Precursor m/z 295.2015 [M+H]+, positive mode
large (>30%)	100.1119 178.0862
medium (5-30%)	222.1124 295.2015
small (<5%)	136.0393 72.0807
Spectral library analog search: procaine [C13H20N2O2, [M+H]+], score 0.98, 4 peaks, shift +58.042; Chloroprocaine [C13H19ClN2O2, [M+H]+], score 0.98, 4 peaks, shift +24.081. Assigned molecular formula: C16H26N2O3. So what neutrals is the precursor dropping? C4H11N (diethylamine) to 222.1124. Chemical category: Benzenoids > Benzene and substituted derivatives > Benzoic acids and derivatives. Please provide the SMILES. CCCOc1ccc(C(=O)OCCN(CC)CC)cc1N. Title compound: proparacaine. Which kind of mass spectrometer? Orbitrap ID-X. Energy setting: NCE 20%.
